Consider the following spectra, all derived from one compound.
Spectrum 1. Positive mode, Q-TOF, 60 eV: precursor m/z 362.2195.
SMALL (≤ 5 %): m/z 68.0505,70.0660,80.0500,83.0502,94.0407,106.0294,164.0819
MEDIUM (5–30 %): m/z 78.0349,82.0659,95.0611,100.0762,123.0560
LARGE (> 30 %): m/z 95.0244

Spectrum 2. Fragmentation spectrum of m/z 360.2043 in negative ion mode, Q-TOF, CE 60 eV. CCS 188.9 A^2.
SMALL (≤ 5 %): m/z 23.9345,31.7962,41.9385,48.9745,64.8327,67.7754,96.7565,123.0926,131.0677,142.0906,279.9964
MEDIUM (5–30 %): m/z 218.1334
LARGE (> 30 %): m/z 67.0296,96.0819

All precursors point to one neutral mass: 361.2122 from 362.2195 as [M+H]+; 361.2116 from 360.2043 as [M-H]-.
1. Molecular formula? C18H27N5O3
2. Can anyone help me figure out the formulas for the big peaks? from the [M-H]- precursor, 67.0296 C3H3N2-
3. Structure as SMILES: CC(C)Cn1nccc1C(=O)NC1(c2nc(C(C)C)no2)CCOCC1
